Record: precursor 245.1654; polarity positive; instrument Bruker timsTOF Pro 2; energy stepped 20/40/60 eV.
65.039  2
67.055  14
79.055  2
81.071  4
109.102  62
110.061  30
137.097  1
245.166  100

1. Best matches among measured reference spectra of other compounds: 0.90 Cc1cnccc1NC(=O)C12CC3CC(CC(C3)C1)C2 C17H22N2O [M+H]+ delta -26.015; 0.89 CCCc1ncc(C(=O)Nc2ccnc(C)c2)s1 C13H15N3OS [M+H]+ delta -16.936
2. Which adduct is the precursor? [M+H]+
3. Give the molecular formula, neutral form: C15H20N2O
4. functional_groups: amide, pyridine
5. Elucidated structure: Cc1cnccc1NC(=O)C12CCCC1CCC2
